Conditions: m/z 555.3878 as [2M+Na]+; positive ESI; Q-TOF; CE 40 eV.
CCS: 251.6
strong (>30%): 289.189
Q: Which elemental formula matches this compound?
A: C15H26N2O2
Q: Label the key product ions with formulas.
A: 289.189 C15H26N2NaO2+
Q: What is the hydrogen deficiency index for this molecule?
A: 4
